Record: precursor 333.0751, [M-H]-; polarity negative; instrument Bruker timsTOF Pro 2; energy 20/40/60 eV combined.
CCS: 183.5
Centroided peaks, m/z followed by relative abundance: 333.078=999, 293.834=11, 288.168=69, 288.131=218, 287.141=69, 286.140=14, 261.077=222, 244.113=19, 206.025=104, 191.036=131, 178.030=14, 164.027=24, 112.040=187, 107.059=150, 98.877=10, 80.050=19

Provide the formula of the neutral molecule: C15H15ClN4O3
Compound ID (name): 1-[1-(2-chlorophenyl)-5-methyl-1H-1,2,3-triazole-4-carbonyl]pyrrolidine-3-carboxylic acid
Molecular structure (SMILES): c1cccc(-n2nnc(C(=O)N3CCC(C(=O)O)C3)c2C)c1Cl
